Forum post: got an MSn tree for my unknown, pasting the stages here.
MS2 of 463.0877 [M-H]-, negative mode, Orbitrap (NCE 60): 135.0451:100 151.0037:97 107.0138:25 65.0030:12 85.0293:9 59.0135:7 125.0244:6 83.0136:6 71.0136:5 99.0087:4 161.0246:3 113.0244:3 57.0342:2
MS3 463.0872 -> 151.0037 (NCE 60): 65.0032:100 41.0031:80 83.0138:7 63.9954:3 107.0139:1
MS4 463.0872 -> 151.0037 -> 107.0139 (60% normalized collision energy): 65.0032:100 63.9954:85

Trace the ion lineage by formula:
C21H19O12- -(C14H16O8)-> C7H3O4- -(CO2)-> C6H3O2-
Q: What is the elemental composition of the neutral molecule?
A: C21H20O12
Q: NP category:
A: Shikimates and Phenylpropanoids / Flavonoids
Q: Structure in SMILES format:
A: O=C1CC(c2ccc(O)c(O)c2)Oc2cc(OC3OC(C(=O)O)C(O)C(O)C3O)cc(O)c21
Q: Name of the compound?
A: Eriodictyol 7-O-glucuronide
Q: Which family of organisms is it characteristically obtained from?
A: Asteraceae
